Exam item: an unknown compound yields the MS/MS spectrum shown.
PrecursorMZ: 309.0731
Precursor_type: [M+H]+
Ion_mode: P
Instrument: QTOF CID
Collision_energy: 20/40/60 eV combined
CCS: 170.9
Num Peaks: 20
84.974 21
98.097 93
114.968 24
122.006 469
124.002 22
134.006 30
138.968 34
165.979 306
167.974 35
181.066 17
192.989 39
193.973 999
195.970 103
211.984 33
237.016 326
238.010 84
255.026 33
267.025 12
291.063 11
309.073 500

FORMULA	C14H16N2O2S2
SMILES	CCC1CN(C(=O)c2csc(-c3ccsc3)n2)CCO1
